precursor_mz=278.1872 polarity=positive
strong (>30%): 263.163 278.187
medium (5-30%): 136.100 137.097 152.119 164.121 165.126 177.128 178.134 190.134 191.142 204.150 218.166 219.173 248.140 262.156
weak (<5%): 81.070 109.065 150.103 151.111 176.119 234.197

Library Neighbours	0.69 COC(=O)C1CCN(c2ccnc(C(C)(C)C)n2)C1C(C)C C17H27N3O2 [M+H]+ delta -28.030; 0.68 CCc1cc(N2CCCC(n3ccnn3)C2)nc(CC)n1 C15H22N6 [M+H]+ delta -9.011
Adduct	[M+H]+
Candidate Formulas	C8H23N9S (+0.8 ppm), C12H24FN3O3 (-0.9 ppm), C15H23N3O2 (+3.2 ppm), C8H20FN9O (+8.8 ppm), C10H21F2N7 (-9.8 ppm); 9 CHNOPSFCl formulas within 10 ppm
Formula	C15H23N3O2
Fragments	263.163 C14H21N3O2+, 262.156 C14H20N3O2+, 218.166 C13H20N3+, 204.150 C12H18N3+, 190.134 C11H16N3+
Rdbe	6
Smiles	CC(C)(C)c1cc(N2CCCCC2CC(=O)O)ncn1
Instrument	Bruker timsTOF Pro 2
Collision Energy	40 eV
Ccs	166.8
